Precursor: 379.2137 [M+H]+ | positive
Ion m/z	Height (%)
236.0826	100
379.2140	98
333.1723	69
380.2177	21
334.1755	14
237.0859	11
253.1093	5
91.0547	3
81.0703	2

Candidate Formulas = C22H26N4O2 (+2.2 ppm), C17H32FN2O4P (-5.2 ppm), C17H26F4N4O (+5.7 ppm), C16H31FN4O3S (-9.7 ppm); 52 CHNOPSFCl formulas within 10 ppm
Formula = C22H26N4O2
Fragments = 333.1723 C20H21N4O+; 253.1093 C14H13N4O+; 236.0826 C14H10N3O+
Rdbe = 12
Smiles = n1(Cc2ccccc2)ncc2cc(C(=O)NCCC3CC(OCC)C3)cnc21
Instrument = Bruker timsTOF Pro 2
Collision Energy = 20 eV
Ccs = 204.9
